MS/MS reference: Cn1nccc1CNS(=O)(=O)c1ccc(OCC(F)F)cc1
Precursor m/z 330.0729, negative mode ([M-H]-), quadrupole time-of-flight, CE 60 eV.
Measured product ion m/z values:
63.964:2[O2S-] 64.970:14[HO2S-] 81.046:7[C4H5N2-] 92.027:100 93.035:65[C6H5O-] 107.038:7 108.022:56 117.035:9[C8H5O-] 118.029:11 120.046:17 137.041:4[C8H6FO-] 144.046:2 155.988:6 157.047:5[C8H7F2O-] 171.056:3 184.053:19 200.083:65
